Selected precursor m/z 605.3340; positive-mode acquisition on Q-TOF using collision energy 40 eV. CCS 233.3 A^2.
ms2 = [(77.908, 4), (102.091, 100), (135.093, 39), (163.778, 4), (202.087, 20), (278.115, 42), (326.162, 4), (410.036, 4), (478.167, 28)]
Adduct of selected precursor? [2M+H]+. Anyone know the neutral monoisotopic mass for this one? 302.1630. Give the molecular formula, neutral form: C17H22N2O3. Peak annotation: 202.087 C12H12NO2+, 102.091 C5H12NO+. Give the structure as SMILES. C1CC(CO)CN1C(=O)CNC(=O)c1ccc2c(c1)CCC2.
